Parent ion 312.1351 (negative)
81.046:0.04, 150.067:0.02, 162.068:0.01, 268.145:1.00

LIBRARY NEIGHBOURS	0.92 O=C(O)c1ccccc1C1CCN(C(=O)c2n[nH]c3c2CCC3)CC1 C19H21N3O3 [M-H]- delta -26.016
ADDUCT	[M-H]-
FORMULA	C17H19N3O3
PRECURSOR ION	C17H18N3O3-
NEUTRAL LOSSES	CO2 (carbon dioxide) to 268.145
SMILES	c1(C2(C(=O)O)CCN(C(=O)c3cc(C)[nH]n3)CC2)ccccc1
INSTRUMENT	Bruker timsTOF Pro 2
COLLISION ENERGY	stepped 20/40/60 eV
CCS	192.2
